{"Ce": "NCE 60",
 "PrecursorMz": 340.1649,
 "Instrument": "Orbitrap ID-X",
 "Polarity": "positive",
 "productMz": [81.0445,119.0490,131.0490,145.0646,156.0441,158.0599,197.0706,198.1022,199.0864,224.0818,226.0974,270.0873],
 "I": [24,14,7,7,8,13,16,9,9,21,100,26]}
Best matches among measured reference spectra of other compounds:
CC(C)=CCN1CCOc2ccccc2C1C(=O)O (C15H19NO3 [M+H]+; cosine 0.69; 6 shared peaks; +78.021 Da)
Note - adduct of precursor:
[M+H]+
Mass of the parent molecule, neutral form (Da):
339.1583
Candidate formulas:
C7H21F4N9S (-0.2 ppm), C16H25ClF3NO (-0.2 ppm), C13H22N7O2P (+1.1 ppm), C19H21N3O3 (-2.0 ppm); 23 CHNOPSFCl formulas within 5 ppm
Formula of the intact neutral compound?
C19H21N3O3
Can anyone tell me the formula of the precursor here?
C19H22N3O3+
Peak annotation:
270.0873 C14H12N3O3+; 226.0974 C13H12N3O+; 224.0818 C13H10N3O+; 198.1022 C12H12N3+; 145.0646 C10H9O+; 119.0490 C8H7O+
Unsaturation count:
11
Give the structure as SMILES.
Cc1cc(-c2ccc(OCCC(C)C)cc2)nc2cc(C(=O)O)nn12
